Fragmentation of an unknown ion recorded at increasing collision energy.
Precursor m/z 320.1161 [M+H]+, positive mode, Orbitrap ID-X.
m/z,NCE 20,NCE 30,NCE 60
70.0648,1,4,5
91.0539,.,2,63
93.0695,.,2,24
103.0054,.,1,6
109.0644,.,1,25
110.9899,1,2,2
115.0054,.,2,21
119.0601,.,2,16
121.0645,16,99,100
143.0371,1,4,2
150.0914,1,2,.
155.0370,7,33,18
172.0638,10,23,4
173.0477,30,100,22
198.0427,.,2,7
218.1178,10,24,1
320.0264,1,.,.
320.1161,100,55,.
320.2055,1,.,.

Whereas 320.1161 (C16H19ClN3O2+) is the most intense fragment under gentle conditions, 121.0645 (C8H9O+) prevails under harsh ones.
Dominant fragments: 218.1178 C13H16NO2+; 172.0638 C7H11ClN3+; 155.0370 C7H8ClN2+; 121.0645 C8H9O+; 119.0601 C7H7N2+; 115.0054 C4H4ClN2+; 109.0644 C7H9O+; 93.0695 C7H9+
Assigned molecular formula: C16H18ClN3O2
Structure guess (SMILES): COc1ccccc1CC(=O)N1CC(Cn2cc(Cl)cn2)C1
